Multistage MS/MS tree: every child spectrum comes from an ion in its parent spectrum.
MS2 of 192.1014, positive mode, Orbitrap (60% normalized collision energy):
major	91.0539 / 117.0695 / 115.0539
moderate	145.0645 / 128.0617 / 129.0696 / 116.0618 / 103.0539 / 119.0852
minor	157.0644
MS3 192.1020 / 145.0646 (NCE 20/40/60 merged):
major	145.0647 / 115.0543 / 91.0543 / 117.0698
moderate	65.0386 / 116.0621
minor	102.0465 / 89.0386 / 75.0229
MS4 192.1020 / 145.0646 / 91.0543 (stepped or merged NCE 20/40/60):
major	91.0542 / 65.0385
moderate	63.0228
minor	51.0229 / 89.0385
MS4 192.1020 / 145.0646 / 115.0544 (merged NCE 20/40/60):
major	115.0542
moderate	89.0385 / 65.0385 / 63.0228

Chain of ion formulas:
C11H14NO2+, minus CH5NO gives C10H9O+, minus C3H2O gives C7H7+
C11H14NO2+, minus CH5NO gives C10H9O+, minus CH2O gives C9H7+
Adduct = [M+H]+
Formula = C11H13NO2
Smiles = O=C(O)c1ccc2c(c1)CCNCC2
